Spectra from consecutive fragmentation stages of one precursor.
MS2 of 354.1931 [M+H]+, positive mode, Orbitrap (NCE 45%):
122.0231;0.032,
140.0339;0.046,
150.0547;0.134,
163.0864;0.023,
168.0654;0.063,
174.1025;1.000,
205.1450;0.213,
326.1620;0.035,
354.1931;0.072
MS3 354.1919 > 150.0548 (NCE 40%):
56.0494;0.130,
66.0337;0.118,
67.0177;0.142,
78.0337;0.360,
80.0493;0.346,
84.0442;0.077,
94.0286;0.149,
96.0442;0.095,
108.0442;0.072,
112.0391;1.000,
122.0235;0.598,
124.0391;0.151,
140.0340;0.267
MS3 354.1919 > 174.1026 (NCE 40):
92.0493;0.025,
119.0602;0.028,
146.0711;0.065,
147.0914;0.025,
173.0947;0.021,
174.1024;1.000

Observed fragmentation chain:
C19H24N5O2+ -(C11H16N4)-> C8H8NO2+
C19H24N5O2+ -(C9H12N2O2)-> C10H12N3+
Which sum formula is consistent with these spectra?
C19H23N5O2
Translate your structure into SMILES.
CCOc1ncccc1C(=O)N(C)C1CN(c2cc3c(nn2)CCC3)C1
